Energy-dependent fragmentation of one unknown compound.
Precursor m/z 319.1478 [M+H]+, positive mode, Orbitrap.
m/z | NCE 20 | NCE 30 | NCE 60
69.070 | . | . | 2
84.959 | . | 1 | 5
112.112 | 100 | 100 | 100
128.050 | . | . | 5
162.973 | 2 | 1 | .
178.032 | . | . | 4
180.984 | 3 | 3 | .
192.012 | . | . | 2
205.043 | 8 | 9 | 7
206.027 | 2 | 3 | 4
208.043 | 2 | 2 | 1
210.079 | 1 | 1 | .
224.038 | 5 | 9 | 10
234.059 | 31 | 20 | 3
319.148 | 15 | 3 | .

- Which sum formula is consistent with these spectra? C17H22N2O2S
- Structure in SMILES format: c1(S(=O)(=O)CC(C)N2CCCCC2)cccc2cccnc12
